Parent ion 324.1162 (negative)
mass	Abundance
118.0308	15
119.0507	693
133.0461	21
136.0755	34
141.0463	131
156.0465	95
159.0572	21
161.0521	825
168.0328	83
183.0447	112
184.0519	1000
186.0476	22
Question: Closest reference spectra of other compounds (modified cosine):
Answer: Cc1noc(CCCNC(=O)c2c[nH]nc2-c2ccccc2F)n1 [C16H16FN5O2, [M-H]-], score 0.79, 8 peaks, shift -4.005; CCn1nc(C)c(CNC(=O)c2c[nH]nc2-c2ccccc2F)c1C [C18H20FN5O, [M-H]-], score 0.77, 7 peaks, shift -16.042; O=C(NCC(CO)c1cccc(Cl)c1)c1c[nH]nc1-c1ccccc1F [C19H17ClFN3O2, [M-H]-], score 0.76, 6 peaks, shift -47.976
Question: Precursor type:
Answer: [M-H]-
Question: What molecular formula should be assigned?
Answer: C18H16FN3O2
Question: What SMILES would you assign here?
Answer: c1(-c2n[nH]cc2C(=O)NC(C)c2cccc(O)c2)ccccc1F
Question: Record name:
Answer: 3-(2-fluorophenyl)-N-[1-(3-hydroxyphenyl)ethyl]-1H-pyrazole-4-carboxamide
Question: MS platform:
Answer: Bruker timsTOF Pro 2
Question: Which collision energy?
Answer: 40 eV
Question: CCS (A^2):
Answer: 176.4
